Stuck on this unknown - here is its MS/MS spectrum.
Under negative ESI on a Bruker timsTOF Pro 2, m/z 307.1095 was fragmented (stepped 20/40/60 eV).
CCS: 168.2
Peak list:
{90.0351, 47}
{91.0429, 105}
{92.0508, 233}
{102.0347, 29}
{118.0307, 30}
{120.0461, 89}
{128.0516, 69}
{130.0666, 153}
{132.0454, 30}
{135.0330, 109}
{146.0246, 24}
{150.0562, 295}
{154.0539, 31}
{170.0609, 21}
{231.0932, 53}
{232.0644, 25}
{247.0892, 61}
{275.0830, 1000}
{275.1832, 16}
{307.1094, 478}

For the [M-H]- case the neutral comes to 307.1095 + 1.0073 = 308.1168 Da.
Filtering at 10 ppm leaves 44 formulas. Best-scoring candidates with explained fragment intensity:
C11H16N8OS 0.0 ppm, 99%
C15H17FN2O4 -1.5 ppm, 98%
C18H16N2O3 +2.2 ppm, 99%
C12H17N6O2P +5.6 ppm, 99%
C11H13FN8O2 +7.2 ppm, 99%
Coverage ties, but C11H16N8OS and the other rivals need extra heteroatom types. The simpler C18H16N2O3 is right (+2.2 ppm; RDBE 12).
Fragments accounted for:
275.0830 C17H11N2O2-, loss of methanol (CH4O)
247.0892 C16H11N2O-, loss of C2H4O2
150.0562 C8H8NO2-, loss of C10H7NO
135.0330 C7H5NO2-, loss of C11H10NO
130.0666 C9H8N-, loss of C9H7NO3
128.0516 C9H6N-, loss of C9H9NO3
120.0461 C7H6NO-, loss of C11H9NO2
92.0508 C6H6N-, loss of C12H9NO3
91.0429 C6H5N-, loss of C12H10NO3
Q: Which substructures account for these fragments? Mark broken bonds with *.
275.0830 *C(=O)c1ccccc1NC(=O)Cc1c[nH]c2ccccc12
247.0892 *c1ccccc1NC(=O)Cc1c[nH]c2ccccc12
150.0562 *Nc1ccccc1C(=O)OC
135.0330 *Nc1ccccc1C(=O)O*
Which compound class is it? Benzenoids > Benzene and substituted derivatives
The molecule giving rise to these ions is c1ccc(NC(=O)Cc2c[nH]c3ccccc23)c(C(=O)OC)c1 (C18H16N2O3).
